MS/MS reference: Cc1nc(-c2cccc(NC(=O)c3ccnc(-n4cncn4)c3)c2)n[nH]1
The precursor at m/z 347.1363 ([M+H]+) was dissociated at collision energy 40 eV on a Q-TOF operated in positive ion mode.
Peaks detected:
m/z (Th)  Int. %  Annotation
320.1261  100
305.1151  33
146.0365  21
201.0775  21  C10H9N4O+
118.0404  10
260.0938  10  C15H10N5+
276.0887  9  C15H10N5O+
237.0772  9
174.0897  8
145.0502  8  C7H5N4+
251.0947  7
278.1039  6  C15H12N5O+
220.0751  6
261.1000  6
265.1057  6
264.0885  5  C14H10N5O+
